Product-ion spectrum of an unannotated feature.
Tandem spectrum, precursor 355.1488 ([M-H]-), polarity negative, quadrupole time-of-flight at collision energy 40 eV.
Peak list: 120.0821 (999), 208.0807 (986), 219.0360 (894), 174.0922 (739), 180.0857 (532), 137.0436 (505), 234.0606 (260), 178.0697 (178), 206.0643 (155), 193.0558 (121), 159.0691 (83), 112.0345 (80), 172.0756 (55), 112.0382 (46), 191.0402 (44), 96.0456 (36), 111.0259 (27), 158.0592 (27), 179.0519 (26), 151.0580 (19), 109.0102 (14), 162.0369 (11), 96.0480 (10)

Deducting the [M-H]- adduct from the precursor gives 355.1488 + 1.0073 = 356.1561 Da.
Taking C20H24N2O2S from the 69 candidates at 10 ppm (+0.6 ppm error, RDBE 10).
Identify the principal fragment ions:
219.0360 C11H9NO2S-, loss of C9H14N
208.0807 C11H14NOS-, loss of C9H9NO
180.0857 C10H14NS-, loss of C10H9NO2
174.0922 C11H12NO-, loss of C9H11NOS
120.0821 C8H10N-, loss of C12H13NO2S
In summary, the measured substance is Cc1ccc(C)c(NC(=O)CN(C)C(=O)c2csc3c2CCCC3)c1, of composition C20H24N2O2S.
Alternative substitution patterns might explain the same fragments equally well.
